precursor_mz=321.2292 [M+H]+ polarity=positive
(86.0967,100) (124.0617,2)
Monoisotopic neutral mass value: 320.2212. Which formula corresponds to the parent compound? C17H28N4O2. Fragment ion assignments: 86.0967 C5H12N+. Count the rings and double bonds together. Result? 6. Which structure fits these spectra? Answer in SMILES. CCN(CC)CC(=O)N1CCC(Oc2cccnc2N(C)C)C1. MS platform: Bruker timsTOF Pro 2. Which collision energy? 60 eV. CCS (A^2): 174.8.
